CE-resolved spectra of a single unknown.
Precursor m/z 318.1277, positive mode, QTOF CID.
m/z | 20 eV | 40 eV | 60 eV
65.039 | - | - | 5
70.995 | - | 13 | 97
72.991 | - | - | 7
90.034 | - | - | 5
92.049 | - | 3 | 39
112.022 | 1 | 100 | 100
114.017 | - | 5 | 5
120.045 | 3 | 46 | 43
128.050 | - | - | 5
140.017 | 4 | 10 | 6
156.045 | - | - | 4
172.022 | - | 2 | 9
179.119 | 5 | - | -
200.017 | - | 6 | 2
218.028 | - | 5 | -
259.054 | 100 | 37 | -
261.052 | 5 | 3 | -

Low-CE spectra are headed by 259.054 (C13H11N2O2S+); high-CE spectra are headed by 112.022 (C5H6NS+).
1. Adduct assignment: [M+H]+
2. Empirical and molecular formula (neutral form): C16H19N3O2S
3. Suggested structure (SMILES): CCCNC(=O)c1ccccc1NC(=O)Cc1csc(C)n1
